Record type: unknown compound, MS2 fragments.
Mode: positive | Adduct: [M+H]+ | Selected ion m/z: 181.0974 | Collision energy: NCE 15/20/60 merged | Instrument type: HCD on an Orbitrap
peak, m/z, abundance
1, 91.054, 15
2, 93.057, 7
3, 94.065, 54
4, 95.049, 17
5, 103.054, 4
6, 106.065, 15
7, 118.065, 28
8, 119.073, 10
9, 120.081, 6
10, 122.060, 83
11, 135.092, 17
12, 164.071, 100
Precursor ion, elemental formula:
C9H13N2O2+
Fragment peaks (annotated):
164.071 C9H10NO2+; 135.092 C8H11N2+; 118.065 C8H8N+; 94.065 C6H8N+; 91.054 C7H7+
Fragment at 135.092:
C8H11N2+
Candidate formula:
C9H12N2O2
Classification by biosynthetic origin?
Amino acids and Peptides > Small peptides
Compound:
4-Amino-L-Phenylalanine
Structure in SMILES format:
Nc1ccc(CC(N)C(=O)O)cc1
What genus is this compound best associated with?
Vigna
